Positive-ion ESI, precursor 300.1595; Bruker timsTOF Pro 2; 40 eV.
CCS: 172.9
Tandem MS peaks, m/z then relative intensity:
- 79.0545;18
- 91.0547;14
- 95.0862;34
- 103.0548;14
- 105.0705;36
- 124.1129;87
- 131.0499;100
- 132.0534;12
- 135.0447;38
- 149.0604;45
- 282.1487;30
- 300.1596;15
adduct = [M+H]+
candidate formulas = C9H23FN5O3P (-0.1 ppm), C18H21NO3 (+0.3 ppm), C10H23ClFN5O2 (-0.7 ppm), C11H26NO6P (+8.2 ppm), C16H20F3NO (+8.4 ppm); 26 CHNOPSFCl formulas within 10 ppm
formula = C18H21NO3
precursor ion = C18H22NO3+
fragments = 282.1487 C18H20NO2+, 149.0604 C9H9O2+, 135.0447 C8H7O2+, 131.0499 C9H7O+, 124.1129 C8H14N+, 105.0705 C8H9+, 95.0862 C7H11+, 79.0545 C6H7+
groups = carboxylic acid; amide; benzene ring; pyrrolidine
name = 4-[3-(2,3,3a,4,7,7a-hexahydro-1H-isoindol-2-yl)-3-oxopropyl]benzoic acid
smiles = O=C(O)c1ccc(CCC(=O)N2CC3CC=CCC3C2)cc1
